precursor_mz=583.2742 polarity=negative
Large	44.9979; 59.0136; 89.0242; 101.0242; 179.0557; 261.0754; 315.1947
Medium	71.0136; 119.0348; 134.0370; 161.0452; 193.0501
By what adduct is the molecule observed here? [M+HCOO]-. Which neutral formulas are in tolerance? C19H43N10O2PS2 (+1.9 ppm), C28H42O10 (-3.3 ppm), C24H39ClN8O4 (-4.2 ppm), C29H46O5S2 (-5.0 ppm); 146 CHNOPSFCl formulas within 5 ppm. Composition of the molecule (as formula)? C28H42O10. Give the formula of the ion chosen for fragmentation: C29H43O12-. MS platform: Orbitrap ID-X. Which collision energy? stepped or merged NCE 20/30/60.
